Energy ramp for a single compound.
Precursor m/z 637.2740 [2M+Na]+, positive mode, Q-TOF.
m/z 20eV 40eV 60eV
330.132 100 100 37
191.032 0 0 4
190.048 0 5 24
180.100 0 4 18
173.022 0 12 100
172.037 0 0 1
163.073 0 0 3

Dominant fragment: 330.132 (C16H21NNaO5+) at low energy, 173.022 (C8H6NaO3+) at high energy.
FORMULA	C16H21NO5
SMILES	COc1cccc(C(=O)NC2(CC(=O)O)CCCCC2)c1O
